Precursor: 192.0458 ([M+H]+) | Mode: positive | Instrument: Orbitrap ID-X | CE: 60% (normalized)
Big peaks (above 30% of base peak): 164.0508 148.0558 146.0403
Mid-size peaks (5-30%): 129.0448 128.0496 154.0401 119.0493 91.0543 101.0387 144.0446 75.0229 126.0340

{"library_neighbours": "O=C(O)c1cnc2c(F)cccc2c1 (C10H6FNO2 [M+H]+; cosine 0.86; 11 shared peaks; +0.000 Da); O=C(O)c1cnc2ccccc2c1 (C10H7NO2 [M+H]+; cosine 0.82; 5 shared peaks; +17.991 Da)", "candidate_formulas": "C10H6FNO2 (+1.4 ppm), C5H9F4NS (-3.5 ppm), C7H7F2NO3 (-4.6 ppm)", "formula": "C10H6FNO2", "fragments": "164.0508 C9H7FNO+, 148.0558 C9H7FN+, 146.0403 C9H5FN+, 144.0446 C9H6NO+, 128.0496 C9H6N+", "smiles": "O=C(O)c1cnc2ccc(F)cc2c1"}
